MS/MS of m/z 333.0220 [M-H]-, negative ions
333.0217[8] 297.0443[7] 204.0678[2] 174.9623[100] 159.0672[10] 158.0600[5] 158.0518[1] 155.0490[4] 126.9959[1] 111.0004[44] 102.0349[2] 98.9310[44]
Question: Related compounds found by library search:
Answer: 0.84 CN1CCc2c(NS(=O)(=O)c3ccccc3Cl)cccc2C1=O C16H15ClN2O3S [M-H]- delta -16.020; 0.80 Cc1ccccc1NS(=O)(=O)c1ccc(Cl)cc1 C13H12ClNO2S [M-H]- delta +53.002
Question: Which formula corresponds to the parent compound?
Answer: C14H11ClN4O2S
Question: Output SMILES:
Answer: O=S(=O)(Nc1cc(-c2ccncc2)n[nH]1)c1ccccc1Cl
Question: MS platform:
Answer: Bruker timsTOF Pro 2
Question: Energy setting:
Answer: 40 eV
Question: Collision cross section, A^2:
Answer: 252.3
